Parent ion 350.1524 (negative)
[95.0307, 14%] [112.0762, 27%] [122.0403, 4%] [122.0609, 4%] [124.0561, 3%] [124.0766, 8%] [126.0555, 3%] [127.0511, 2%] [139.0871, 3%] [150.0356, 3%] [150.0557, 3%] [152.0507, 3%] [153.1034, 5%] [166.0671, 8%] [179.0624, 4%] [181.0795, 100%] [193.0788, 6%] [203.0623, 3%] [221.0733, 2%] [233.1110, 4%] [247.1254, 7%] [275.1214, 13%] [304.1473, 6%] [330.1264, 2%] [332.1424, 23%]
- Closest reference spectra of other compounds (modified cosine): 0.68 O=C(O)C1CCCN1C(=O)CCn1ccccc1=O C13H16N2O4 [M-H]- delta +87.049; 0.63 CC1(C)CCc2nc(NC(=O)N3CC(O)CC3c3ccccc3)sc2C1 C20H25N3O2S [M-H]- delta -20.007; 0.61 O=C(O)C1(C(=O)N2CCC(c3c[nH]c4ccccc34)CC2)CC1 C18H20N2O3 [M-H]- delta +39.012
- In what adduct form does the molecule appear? [M-H]-
- Which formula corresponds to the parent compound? C17H22FN3O4
- Give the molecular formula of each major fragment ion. 332.1424 C17H19FN3O3-; 275.1214 C15H16FN2O2-; 181.0795 C9H10FN2O-; 112.0762 C6H10NO-; 95.0307 C6H4F-
- SMILES: CNC(=O)C1CCC(C(=O)O)N(CC(=O)NCc2ccc(F)cc2)C1
- Which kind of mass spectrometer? Bruker timsTOF Pro 2
- Energy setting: 40 eV
- CCS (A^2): 181.9
